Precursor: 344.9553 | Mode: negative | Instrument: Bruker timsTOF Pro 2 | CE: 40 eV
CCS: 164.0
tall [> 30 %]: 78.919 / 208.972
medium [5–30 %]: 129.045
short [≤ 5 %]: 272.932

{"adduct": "[M-H]-", "formula": "C11H11BrN2O4S", "smiles": "CN(CCC(=O)O)S(=O)(=O)c1ccc(C#N)c(Br)c1"}
